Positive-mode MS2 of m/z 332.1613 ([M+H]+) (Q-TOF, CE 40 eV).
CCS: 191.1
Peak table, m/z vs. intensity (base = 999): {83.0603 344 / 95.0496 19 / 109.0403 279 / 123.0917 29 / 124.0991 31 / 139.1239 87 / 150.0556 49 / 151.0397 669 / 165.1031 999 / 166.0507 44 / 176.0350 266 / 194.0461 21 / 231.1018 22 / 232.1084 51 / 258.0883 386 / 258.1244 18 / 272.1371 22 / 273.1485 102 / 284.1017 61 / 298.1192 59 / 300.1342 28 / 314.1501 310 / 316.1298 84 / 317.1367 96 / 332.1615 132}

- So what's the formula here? C17H21N3O4
- Tentative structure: COc1cc(NC(=O)c2cc(C(C)(C)C)nn2C)ccc1C(=O)O
